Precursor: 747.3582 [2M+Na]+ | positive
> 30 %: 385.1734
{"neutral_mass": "362.1842", "formula": "C19H26N2O5", "rdbe": "8", "instrument": "Bruker timsTOF Pro 2", "collision_energy": "20 eV", "ccs": "271.1"}
